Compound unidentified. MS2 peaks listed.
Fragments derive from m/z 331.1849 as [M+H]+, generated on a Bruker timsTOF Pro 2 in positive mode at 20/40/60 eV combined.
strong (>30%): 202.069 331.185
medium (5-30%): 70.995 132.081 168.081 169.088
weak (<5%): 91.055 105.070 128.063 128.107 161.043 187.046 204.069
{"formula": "C19H26N2OS", "smiles": "CC1CCN(Cc2csc(CCc3ccccc3)n2)CC1CO"}
